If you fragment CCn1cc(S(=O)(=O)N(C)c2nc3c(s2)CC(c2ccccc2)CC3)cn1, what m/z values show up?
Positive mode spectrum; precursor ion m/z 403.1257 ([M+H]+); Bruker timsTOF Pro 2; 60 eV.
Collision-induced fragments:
picco 140.041 int. 100 C6H8N2S+, picco 139.033 int. 92 C6H7N2S+, picco 113.030 int. 35 C5H7NS+, picco 81.058 int. 32
picco 107.061 int. 19, picco 80.051 int. 17 C5H6N+, picco 97.012 int. 17, picco 98.019 int. 10
picco 112.023 int. 9 C5H6NS+, picco 95.061 int. 2 C5H7N2+, picco 215.064 int. 2 C12H11N2S+, picco 125.018 int. 2 C5H5N2S+
Ion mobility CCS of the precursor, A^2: 198.4
